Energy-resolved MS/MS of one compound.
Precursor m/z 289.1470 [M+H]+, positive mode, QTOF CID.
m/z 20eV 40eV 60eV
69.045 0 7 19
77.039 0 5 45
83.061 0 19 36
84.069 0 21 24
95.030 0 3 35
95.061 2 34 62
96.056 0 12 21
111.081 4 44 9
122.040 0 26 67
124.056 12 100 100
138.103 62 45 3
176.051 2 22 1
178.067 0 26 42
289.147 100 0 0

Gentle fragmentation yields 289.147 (C15H18FN4O+) as the main ion, while stronger fragmentation makes 124.056 (C7H7FN+) the main ion.
fragments: 178.067 C10H9FNO+, 176.051 C10H7FNO+, 138.103 C7H12N3+, 124.056 C7H7FN+, 122.040 C7H5FN+, 96.056 C4H6N3+, 95.061 C5H7N2+, 95.030 C6H4F+
formula: C15H17FN4O
smiles: CCn1cc(NC2CCN(c3ccccc3F)C2=O)cn1
